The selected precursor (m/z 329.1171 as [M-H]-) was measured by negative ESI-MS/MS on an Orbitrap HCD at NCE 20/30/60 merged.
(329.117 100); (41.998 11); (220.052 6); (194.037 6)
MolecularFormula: C17H19ClN4O
MS2 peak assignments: 194.037 C10H9ClNO-; 41.998 CNO-
Are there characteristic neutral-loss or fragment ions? 41.998 = cyanate
Which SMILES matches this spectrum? Cn1nnc2c1CCC(NC(=O)C1CC1c1ccc(Cl)cc1)C2
